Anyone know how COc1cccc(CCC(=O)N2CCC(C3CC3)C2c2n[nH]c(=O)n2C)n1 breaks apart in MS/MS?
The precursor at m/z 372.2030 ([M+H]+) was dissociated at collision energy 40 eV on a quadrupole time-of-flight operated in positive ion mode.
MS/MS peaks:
FAINT (0-5%):
121.0530 122.0605
MODERATE (5-30%):
104.0501
INTENSE (30-100%):
136.0764 164.0716
Ion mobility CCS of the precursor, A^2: 183.1
